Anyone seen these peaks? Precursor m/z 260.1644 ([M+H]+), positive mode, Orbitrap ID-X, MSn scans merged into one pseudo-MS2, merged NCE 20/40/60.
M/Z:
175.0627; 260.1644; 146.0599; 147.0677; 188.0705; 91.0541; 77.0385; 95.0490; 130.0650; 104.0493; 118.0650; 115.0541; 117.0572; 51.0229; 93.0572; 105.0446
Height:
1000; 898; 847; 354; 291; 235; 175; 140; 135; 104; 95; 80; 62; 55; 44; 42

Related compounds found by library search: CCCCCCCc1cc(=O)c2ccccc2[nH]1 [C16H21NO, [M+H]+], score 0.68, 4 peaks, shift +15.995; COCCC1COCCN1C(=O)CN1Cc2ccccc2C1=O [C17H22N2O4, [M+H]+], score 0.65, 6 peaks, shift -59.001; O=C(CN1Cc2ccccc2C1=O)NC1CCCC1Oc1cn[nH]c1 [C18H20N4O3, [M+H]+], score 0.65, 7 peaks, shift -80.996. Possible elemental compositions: C16H21NO2 (-0.4 ppm), C11H22ClN5 (+2.9 ppm), C9H21N7S (-3.1 ppm); 6 CHNOPSFCl formulas within 5 ppm. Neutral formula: C16H21NO2. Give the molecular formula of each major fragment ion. 188.0705 C11H10NO2+, 175.0627 C10H9NO2+, 147.0677 C9H9NO+, 146.0599 C9H8NO+, 130.0650 C9H8N+, 118.0650 C8H8N+, 117.0572 C8H7N+, 77.0385 C6H5+. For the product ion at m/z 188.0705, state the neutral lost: C5H12. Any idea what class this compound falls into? Quinolines and derivatives. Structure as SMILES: [nH]1c(CCCCCCC)c(O)c(=O)c2ccccc12. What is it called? 2-HEPTYL-3-HYDROXY-4-QUINOLONE. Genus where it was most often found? Pseudomonas.
